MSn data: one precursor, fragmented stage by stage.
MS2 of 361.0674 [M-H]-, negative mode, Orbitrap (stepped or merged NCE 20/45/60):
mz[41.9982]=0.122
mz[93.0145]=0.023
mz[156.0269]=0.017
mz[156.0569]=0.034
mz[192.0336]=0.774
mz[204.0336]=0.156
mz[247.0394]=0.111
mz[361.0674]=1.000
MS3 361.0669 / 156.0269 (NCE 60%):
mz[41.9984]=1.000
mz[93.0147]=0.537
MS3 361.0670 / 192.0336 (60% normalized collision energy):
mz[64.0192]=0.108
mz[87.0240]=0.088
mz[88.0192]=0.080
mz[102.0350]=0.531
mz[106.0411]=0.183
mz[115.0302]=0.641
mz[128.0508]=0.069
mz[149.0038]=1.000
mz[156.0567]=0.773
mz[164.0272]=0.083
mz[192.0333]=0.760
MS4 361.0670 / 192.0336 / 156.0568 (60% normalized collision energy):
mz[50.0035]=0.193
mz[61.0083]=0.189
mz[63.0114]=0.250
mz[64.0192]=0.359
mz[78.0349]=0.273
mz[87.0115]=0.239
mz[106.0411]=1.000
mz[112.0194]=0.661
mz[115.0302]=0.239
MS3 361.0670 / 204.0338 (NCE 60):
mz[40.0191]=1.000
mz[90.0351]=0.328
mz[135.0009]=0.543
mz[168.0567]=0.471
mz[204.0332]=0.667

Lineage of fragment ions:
C17H12ClF2N4O-, minus C10H8ClN3 gives C7H4F2NO-
C17H12ClF2N4O-, minus C8H5F2NO gives C9H7ClN3-, minus ClH gives C9H6N3-
C17H12ClF2N4O-, minus C7H5F2NO gives C10H7ClN3-
{"formula": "C17H13ClF2N4O", "smiles": "c1(Cl)ccc(-c2n[nH]c(CCNC(=O)c3cc(F)cc(F)c3)n2)cc1"}
